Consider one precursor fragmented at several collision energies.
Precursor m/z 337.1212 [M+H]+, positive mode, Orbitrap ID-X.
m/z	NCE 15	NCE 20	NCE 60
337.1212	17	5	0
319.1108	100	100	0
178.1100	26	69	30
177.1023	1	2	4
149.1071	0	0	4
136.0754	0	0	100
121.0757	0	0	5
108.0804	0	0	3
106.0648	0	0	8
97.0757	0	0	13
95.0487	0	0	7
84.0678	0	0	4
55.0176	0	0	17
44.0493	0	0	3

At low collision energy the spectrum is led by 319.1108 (C16H19N2O3S+); at high energy, 136.0754 (C8H10NO+) takes over.
Which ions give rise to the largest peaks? 319.1108 C16H19N2O3S+; 178.1100 C10H14N2O+; 136.0754 C8H10NO+; 97.0757 C5H9N2+; 55.0176 C3H3O+. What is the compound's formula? C16H20N2O4S. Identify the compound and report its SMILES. O=S(=O)(c1ccccc1)N1CCN(CC(O)c2ccco2)CC1.
